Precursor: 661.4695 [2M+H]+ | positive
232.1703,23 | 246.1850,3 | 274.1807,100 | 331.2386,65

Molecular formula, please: C20H30N2O2
State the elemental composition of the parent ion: C40H61N4O4+
MS2 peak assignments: 331.2386 C20H31N2O2+, 274.1807 C17H24NO2+, 232.1703 C15H22NO+
Top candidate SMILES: O=C(CC12CC3CC(C1)CC(CC(=O)NC1CC1)(C3)C2)NC1CC1
Instrument: Bruker timsTOF Pro 2
Collision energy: 40 eV
Collision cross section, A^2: 260.0
